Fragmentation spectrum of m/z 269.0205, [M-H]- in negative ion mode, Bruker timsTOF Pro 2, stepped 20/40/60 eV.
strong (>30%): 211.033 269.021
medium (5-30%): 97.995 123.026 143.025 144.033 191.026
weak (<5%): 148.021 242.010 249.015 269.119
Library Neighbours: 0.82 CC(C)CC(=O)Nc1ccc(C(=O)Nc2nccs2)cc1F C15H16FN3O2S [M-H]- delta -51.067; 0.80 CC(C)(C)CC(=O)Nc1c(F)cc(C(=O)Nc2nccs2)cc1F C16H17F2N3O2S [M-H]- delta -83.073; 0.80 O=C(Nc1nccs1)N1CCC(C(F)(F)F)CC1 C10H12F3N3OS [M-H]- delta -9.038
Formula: C11H8F2N2O2S
Rdbe: 8
Groups: amide, benzene ring, thiazole
Smiles: O=C(Nc1nccs1)c1ccc(OC(F)F)cc1
